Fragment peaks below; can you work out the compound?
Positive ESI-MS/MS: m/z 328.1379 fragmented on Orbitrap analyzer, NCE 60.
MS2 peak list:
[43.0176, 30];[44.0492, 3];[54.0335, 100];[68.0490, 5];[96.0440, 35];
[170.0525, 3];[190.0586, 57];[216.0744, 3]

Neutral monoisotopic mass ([M+H]+): 328.1379 - 1.0073 = 327.1306 Da
Formula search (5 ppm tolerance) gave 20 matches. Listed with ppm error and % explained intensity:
C14H16F3N5O -0.2 ppm, 100%
C9H22N5O6P -0.4 ppm, 100%
C9H22FN7OS2 -1.5 ppm, 100%
C11H23ClFN5OS +3.2 ppm, 100%
C11H17N7O5 +4.6 ppm, 100%
Fragments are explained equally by C14H16F3N5O and C11H17N7O5; identified formula C14H16F3N5O (-0.2 ppm, RDBE 8).
My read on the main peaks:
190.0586 C7H7F3N3+, loss of C7H10N2O
170.0525 C7H6F2N3+, loss of C7H11FN2O
96.0440 C5H6NO+, loss of C9H11F3N4
68.0490 C4H6N+, loss of C10H11F3N4O
54.0335 C3H4N+, loss of C11H13F3N4O
Give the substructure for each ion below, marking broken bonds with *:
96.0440 *Cc1cnoc1C
This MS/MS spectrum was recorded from Cc1oncc1CN1CCN(c2nccc(C(F)(F)F)n2)CC1, which has the formula C14H16F3N5O.
